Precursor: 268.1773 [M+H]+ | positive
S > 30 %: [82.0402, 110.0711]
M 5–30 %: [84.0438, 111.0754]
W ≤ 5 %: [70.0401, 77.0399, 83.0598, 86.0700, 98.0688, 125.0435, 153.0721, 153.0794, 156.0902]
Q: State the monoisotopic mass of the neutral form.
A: 267.1695
Q: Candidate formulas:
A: C12H21N5O2 (+1.9 ppm), C10H26N3O3P (-4.3 ppm), C7H22ClN9 (+5.1 ppm), C11H25NO6 (+6.9 ppm); 6 CHNOPSFCl formulas within 10 ppm
Q: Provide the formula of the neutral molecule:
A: C12H21N5O2
Q: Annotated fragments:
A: 110.0711 C5H8N3+; 84.0438 C4H6NO+; 82.0402 C3H4N3+; 70.0401 C2H4N3+
Q: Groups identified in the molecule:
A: urea; morpholine
Q: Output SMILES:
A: CCn1cnnc1CNC(=O)N1CC(C)OCC1C
Q: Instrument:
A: Bruker timsTOF Pro 2
Q: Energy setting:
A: 60 eV
Q: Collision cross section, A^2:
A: 165.7
